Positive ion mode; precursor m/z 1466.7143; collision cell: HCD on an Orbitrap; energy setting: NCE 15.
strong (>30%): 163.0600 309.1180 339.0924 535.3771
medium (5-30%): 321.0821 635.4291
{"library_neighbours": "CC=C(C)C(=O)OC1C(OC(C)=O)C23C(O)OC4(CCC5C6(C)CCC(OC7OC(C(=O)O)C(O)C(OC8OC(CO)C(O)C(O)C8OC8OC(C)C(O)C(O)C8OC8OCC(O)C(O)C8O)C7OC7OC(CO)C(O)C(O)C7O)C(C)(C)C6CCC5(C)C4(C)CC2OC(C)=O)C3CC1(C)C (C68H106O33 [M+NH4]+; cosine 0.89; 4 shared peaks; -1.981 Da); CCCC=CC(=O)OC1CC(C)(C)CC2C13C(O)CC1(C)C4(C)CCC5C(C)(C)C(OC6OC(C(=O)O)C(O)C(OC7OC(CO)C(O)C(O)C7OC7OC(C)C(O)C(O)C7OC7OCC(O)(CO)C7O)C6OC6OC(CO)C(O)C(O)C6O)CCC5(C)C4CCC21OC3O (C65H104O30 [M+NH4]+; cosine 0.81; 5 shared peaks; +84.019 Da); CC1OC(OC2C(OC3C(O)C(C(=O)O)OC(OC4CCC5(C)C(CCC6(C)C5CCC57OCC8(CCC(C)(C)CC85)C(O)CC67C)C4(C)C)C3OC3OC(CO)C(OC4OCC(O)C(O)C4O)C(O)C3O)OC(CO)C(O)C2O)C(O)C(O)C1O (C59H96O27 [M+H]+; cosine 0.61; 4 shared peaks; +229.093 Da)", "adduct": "[M+NH4]+", "formula": "C69H108O32", "class": "Terpene glycosides", "np_class": "Terpenoids / Triterpenoids", "smiles": "O=C(O)C1OC(OC2CCC3(C)C(CCC4(C)C3CCC35OC(O)C6(C(O)CC43C)C(OC(=O)C(C)=CC)C(OC(=O)C(C)=CC)C(C)(C)CC65)C2(C)C)C(OC2OC(CO)C(O)C(O)C2O)C(OC2OC(CO)C(O)C(O)C2OC2OC(C)C(O)C(O)C2OC2OCC(O)C(O)C2O)C1O"}
